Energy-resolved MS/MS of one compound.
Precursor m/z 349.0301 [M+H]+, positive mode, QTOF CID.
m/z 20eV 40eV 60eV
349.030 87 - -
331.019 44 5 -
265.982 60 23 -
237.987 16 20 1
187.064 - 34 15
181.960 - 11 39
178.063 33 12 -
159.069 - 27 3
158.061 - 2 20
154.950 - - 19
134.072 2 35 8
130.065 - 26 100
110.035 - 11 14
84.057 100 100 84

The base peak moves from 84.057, C3H6N3+, at the lowest energy to 130.065, C9H8N+, at the highest.
{"fragments": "331.019 C14H12BrN4O+; 265.982 C11H9BrNO2+; 237.987 C10H9BrNO+; 181.960 C7H5BrN+; 178.063 C8H8N3O2+; 158.061 C10H8NO+; 154.950 C6H4Br+; 134.072 C7H8N3+", "formula": "C14H13BrN4O2", "smiles": "O=C(Nc1cc[nH]n1)C1CCN(c2ccccc2Br)C1=O"}
